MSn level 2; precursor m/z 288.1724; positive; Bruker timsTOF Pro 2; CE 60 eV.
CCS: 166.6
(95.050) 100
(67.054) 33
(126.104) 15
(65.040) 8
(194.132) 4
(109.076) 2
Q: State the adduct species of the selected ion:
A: [M+H-H2O]+
Q: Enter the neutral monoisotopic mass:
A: 305.1739
Q: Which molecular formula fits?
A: C16H23N3O3
Q: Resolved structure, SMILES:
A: O=C(N1CCCC(c2noc(C3CC3)n2)C1)C1(O)CCCC1
